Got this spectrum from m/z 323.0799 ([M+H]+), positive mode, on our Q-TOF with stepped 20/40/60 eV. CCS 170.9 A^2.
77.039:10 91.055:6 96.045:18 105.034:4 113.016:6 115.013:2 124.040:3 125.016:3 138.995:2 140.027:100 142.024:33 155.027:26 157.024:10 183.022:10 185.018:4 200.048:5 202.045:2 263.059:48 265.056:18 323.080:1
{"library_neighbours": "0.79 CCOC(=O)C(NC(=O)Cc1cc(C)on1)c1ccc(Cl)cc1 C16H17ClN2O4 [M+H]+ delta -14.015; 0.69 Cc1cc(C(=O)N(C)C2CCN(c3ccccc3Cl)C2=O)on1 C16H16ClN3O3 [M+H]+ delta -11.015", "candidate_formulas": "C10H18ClF3N2O2S (-1.0 ppm), C15H15ClN2O4 (+1.8 ppm), C12H19ClN2O4S (-8.6 ppm), C10H13ClF2N6O2 (-9.4 ppm); 86 CHNOPSFCl formulas within 10 ppm", "formula": "C15H15ClN2O4", "diagnostic_ions": "125.016 = chlorobenzyl, 91.055 = benzyl/tropylium, 77.039 = phenyl", "smiles": "COC(=O)C(NC(=O)Cc1cc(C)on1)c1ccccc1Cl"}
